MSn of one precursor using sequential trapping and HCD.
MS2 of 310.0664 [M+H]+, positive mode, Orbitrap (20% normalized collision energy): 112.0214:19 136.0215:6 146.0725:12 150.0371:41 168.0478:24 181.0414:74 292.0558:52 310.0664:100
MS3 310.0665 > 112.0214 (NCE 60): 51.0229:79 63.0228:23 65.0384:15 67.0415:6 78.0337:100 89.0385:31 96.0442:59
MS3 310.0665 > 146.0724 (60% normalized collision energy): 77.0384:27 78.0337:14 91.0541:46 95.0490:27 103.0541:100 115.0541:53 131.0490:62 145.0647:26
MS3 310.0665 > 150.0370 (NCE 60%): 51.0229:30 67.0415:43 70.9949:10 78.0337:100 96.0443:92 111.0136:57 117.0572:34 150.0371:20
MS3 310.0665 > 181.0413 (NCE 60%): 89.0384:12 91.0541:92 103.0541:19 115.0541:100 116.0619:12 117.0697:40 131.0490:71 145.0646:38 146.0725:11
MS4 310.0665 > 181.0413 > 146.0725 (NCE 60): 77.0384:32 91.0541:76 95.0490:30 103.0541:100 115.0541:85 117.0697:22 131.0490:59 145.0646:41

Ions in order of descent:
C15H17ClNO2S+ -(C10H11ClO2)-> C5H6NS+
C15H17ClNO2S+ -(C7H9ClO2)-> C8H8NS+
C15H17ClNO2S+ -(C5H7NOS)-> C10H10ClO+ -(Cl)-> C10H10O+
Elemental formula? C15H16ClNO2S
Output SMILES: Cc1cc(OCC(O)CSc2ccccn2)ccc1Cl
